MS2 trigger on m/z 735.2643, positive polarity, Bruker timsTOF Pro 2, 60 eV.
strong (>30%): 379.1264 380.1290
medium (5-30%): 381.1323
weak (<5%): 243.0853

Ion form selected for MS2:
[2M+Na]+
Monoisotopic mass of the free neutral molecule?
356.1372
What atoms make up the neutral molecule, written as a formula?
C19H20N2O5
Which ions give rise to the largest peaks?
379.1264 C19H20N2NaO5+
